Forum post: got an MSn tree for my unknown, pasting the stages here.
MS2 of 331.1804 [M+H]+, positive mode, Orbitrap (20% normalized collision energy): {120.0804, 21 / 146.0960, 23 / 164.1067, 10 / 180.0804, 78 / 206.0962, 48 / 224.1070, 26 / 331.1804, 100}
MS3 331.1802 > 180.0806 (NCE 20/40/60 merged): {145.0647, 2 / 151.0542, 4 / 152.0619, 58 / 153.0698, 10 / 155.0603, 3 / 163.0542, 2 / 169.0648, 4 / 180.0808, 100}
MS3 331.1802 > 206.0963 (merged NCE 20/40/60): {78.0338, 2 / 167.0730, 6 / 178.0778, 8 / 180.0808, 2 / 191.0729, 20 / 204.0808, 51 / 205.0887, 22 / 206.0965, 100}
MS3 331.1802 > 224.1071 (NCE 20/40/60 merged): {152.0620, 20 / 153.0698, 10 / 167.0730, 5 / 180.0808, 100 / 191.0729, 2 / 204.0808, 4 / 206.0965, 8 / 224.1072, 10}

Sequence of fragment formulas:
C22H23N2O+ -(C9H13NO)-> C13H10N+
C22H23N2O+ -(C7H11NO)-> C15H12N+
C22H23N2O+ -(C7H9N)-> C15H14NO+
1. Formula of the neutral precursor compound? C22H22N2O
2. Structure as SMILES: Cc1ccc(NCC(O)Cn2c3ccccc3c3ccccc32)cc1
